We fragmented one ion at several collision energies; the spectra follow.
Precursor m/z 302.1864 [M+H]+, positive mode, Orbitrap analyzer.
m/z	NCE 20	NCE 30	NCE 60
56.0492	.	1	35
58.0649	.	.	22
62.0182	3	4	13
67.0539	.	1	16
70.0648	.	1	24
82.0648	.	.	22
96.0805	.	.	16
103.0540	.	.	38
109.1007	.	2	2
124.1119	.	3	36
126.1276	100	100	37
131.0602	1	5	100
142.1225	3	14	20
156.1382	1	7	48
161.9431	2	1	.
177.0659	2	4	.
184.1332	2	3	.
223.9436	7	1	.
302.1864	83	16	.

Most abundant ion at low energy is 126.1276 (C8H16N+); at high energy it is 131.0602 (C8H7N2+).
- Candidate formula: C17H23N3O2
- Structure, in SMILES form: CCC1(CO)CCN(C(=O)Cn2cc3ccccc3n2)CC1
